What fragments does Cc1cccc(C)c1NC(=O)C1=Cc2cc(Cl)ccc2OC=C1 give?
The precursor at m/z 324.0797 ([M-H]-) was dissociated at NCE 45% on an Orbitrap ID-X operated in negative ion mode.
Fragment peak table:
dominant [30-100%]: 177.0105 [C10H6ClO-]. intermediate [5-30%]: 184.0760 [C12H10NO-]	172.0761 [C11H10NO-]	153.0106 [C8H6ClO-]	150.9949 [C8H4ClO-]	146.0605 [C9H8NO-]. minor [0-5%]: 306.0683 [C19H13ClNO-]	158.0604 [C10H8NO-]	126.9950 [C6H4ClO-]	41.9980 [CNO-].
